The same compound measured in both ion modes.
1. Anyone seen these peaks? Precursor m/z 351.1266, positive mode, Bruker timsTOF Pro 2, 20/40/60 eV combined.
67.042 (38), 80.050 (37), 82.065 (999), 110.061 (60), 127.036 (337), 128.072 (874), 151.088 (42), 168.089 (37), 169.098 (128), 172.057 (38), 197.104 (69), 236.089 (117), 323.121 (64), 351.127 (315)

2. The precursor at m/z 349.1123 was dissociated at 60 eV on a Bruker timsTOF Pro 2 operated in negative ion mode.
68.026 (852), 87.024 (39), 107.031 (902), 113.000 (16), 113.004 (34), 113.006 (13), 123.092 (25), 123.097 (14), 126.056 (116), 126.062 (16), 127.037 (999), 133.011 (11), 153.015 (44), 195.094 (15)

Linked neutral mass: 350.1193 from 351.1266 as [M+H]+, 350.1196 from 349.1123 as [M-H]-
Proposed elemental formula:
C16H16F2N4O3
Assign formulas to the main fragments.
from the [M+H]+ precursor, 236.089 C13H12F2NO+, 197.104 C8H13N4O2+, 128.072 C6H10NO2+, 127.036 C7H5F2+, 82.065 C5H8N+
Putative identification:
(3R,4S)-3-[2-(2,5-difluorophenyl)acetamido]-4-(1H-1,2,3-triazol-1-yl)cyclopentane-1-carboxylic acid
Tentative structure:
O=C(Cc1cc(F)ccc1F)NC1CC(C(=O)O)CC1n1ccnn1
